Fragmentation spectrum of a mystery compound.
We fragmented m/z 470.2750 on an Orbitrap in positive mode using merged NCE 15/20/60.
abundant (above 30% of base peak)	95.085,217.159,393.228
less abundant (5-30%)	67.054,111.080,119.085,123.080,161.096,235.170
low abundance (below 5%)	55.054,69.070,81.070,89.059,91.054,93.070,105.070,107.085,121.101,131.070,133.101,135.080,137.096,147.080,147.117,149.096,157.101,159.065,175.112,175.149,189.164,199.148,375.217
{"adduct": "[M+NH4]+", "neutral_mass": "452.2410", "precursor_ion": "C24H40NO8+", "fragments": "393.228 C22H33O6+; 217.159 C15H21O+; 123.080 C8H11O+; 95.085 C7H11+; 67.054 C5H7+", "formula": "C24H36O8", "rdbe": "7", "class": "Lipids and lipid-like molecules > Prenol lipids > Sesquiterpenoids", "np_class": "Terpenoids / Sesquiterpenoids / Eudesmane sesquiterpenoids", "groups": "ester, ketone, alcohol", "smiles": "CC(=O)OC(C)C(C)(O)C(=O)OC1CCC2(C)CC(=O)C(=C(C)C)CC2C1(C)OC(C)=O"}
